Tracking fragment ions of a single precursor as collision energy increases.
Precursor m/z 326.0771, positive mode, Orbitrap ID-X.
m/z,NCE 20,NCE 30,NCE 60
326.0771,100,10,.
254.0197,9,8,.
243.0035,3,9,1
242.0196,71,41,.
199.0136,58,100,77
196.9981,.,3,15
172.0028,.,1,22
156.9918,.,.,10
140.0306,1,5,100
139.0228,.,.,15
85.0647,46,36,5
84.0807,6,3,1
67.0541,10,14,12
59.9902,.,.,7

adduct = [M+H]+
formula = C14H13F2N3O2S
smiles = O=C(NCC1CCCO1)c1nnc(-c2c(F)cccc2F)s1
